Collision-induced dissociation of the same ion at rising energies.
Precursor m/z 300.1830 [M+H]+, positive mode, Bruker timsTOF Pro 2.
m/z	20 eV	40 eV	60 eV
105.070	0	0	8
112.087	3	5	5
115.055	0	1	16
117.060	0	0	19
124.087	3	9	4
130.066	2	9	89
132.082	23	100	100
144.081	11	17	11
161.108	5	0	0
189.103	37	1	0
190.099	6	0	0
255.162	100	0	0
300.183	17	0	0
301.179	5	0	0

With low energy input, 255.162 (C15H19N4+) is the prominent product ion; with high energy input, 132.082 (C9H10N+) is.
- Assigned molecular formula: C16H21N5O
- 2D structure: CCc1nnc(CN2Cc3ccccc3CC2C(N)=O)n1C
